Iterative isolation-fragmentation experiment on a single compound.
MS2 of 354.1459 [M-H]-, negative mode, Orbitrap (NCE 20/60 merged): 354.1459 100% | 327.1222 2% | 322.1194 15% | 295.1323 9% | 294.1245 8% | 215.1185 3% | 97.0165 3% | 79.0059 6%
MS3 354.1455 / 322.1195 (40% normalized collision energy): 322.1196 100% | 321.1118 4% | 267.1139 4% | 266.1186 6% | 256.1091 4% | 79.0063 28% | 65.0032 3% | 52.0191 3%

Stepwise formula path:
C19H20N3O4-, minus CH4O gives C18H16N3O3-
{"formula": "C19H21N3O4", "smiles": "COC(=O)Cc1cc(=O)n(-c2ccc(C(=O)N3C4CCC3CC4)cc2)[nH]1"}
